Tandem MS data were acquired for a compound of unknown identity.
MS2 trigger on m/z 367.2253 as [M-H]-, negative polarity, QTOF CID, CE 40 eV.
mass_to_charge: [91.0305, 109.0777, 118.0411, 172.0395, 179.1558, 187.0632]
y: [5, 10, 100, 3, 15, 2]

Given [M-H]-, one obtains M = 367.2253 + 1.0073 = 368.2326 Da.
Of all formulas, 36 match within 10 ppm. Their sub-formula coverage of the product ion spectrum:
C20H28N6O +0.3 ppm, 100%
C17H29FN6O2 -2.8 ppm, 96%
C18H33N4O2P -4.2 ppm, 96%
C19H33ClN4O -4.7 ppm, 96%
C17H32N6OS -8.8 ppm, 96%
Consensus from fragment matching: C20H28N6O (+0.3 ppm error, RDBE 10).
Fragment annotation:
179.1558 C11H19N2-, loss of C9H8N4O
118.0411 C6H4N3-, loss of C14H23N3O
109.0777 C6H9N2-, loss of C14H18N4O
Interpreted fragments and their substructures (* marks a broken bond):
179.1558 *c1cnn(CCC(C)C)c1C(C)C
118.0411 *c1nnc2ccccn12
109.0777 *c1cnn(*)c1C(C)C
Candidate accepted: CC(C)CCn1ncc(C(=O)NC(C)c2nnc3ccccn23)c1C(C)C, C20H28N6O.
